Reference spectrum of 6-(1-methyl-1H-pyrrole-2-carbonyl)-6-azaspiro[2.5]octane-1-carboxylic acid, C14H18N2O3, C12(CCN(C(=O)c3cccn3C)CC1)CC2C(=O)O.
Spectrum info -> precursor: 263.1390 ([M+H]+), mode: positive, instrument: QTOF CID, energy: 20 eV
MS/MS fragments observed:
108.0450: I = 100 "C6H6NO+"
138.0919: I = 14 "C8H12NO+"
245.1290: I = 13 "C14H17N2O2+"
182.0816: I = 13 "C9H12NO3+"
263.1397: I = 9 "C14H19N2O3+"
136.0760: I = 8 "C8H10NO+"
164.0713: I = 5 "C9H10NO2+"
121.0654: I = 4 "C8H9O+"
93.0708: I = 3 "C7H9+"
216.1021: I = 3 "C13H14NO2+"
109.0657: I = 2 "C7H9O+"
CCS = 161.1
